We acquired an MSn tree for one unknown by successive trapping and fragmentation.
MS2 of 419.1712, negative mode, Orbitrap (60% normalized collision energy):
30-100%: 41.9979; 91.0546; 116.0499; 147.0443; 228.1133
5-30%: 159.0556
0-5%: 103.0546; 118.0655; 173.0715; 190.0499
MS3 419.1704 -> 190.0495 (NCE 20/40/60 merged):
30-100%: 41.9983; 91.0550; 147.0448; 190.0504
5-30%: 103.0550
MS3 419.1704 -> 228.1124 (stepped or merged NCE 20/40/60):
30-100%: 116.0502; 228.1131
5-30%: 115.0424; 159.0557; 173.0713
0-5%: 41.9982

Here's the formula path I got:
C23H23N4O4- -(C10H9NO3)-> C13H14N3O-
Adduct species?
[M-H]-
What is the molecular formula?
C23H24N4O4
Tentative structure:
O=C(O)C(Cc1ccccc1)NC(=O)N1CCN(C(=O)c2cc3ccccc3[nH]2)CC1
